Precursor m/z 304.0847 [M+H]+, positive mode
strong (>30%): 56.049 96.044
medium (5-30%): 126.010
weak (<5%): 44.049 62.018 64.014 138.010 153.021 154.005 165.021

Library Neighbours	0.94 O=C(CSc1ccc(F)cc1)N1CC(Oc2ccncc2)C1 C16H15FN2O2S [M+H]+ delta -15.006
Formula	C15H14ClN3O2
Groups	urea; benzene ring; pyridine; aryl chloride
Smiles	O=C(Nc1ccccc1Cl)N1CC(Oc2ccncc2)C1
Instrument	Orbitrap ID-X
Collision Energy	NCE 60
